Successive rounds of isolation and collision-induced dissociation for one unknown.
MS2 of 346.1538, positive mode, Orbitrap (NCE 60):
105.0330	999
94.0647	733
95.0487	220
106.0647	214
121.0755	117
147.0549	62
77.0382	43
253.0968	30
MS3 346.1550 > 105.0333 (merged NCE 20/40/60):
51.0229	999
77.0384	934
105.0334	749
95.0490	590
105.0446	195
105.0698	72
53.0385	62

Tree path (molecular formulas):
C21H20N3O2+ -(C14H15N3O)-> C7H5O+
- Precursor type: [M+H]+
- What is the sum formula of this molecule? C21H19N3O2
- Molecular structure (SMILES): Cc1cc(NC(=O)Nc2ccccc2)ccc1NC(=O)c1ccccc1
